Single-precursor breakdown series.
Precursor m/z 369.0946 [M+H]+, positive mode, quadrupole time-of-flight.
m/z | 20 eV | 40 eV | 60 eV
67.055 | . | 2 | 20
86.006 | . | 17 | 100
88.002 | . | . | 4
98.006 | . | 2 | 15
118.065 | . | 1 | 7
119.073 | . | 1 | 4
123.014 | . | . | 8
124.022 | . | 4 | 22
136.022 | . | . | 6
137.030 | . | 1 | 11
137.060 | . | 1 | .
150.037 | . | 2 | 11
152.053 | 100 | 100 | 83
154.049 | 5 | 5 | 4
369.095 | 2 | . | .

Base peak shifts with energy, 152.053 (C8H10NS+) first, then 86.006 (C3H4NS+) at the top of the ramp.
fragments	152.053 C8H10NS+, 150.037 C8H8NS+, 137.030 C7H7NS+, 124.022 C6H6NS+, 98.006 C4H4NS+, 86.006 C3H4NS+, 67.055 C5H7+
formula	C16H20N2O4S2
smiles	S(=O)(=O)(NC1(c2nccs2)CCCC1)c1cc(OC)cc(OC)c1
